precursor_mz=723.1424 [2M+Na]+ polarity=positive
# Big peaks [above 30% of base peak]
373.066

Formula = C16H18N2O3S2
Rdbe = 9
Instrument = Bruker timsTOF Pro 2
Collision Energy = 40 eV
Ccs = 252.9
